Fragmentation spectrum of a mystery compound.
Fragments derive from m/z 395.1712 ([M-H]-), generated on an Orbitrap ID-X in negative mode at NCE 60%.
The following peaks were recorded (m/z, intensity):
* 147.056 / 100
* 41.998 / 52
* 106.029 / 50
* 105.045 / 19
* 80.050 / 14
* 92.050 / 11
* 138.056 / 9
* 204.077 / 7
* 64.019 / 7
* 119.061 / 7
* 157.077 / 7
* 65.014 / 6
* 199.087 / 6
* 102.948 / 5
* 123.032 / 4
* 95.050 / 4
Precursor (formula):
C21H23N4O4-
Assign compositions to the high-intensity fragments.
147.056 C8H7N2O-; 106.029 C6H4NO-; 41.998 CNO-
Molecular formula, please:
C21H24N4O4
Which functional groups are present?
amide, pyrrolidine, furan, pyrazole
Which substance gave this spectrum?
N-[1-(2,5-dimethylfuran-3-carbonyl)pyrrolidin-3-yl]-N-methyl-3-(5-methylfuran-2-yl)-1H-pyrazole-5-carboxamide
Structure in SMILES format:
Cc1ccc(-c2cc(C(=O)N(C)C3CCN(C(=O)c4cc(C)oc4C)C3)[nH]n2)o1
